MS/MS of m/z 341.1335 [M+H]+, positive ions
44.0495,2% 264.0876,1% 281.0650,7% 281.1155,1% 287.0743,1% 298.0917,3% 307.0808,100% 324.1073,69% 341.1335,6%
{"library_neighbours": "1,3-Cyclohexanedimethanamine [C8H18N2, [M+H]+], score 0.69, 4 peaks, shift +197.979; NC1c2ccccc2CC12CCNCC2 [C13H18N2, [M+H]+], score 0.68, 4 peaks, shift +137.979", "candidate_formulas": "C10H21ClN6O5 (+0.1 ppm), C14H15F3N6O (+0.8 ppm), C19H17F5 (+3.5 ppm), C13H20ClF3N4O (-4.6 ppm); 34 CHNOPSFCl formulas within 5 ppm", "formula": "C14H15F3N6O", "fragments": "324.1073 C14H13F3N5O+, 307.0808 C14H10F3N4O+, 281.0650 C12H8F3N4O+", "smiles": "NCCNc1ncc(C(N)=O)c(Nc2cccc(C(F)(F)F)c2)n1", "name": "Syk Inhibitor II", "instrument": "Orbitrap ID-X", "collision_energy": "NCE 30%"}
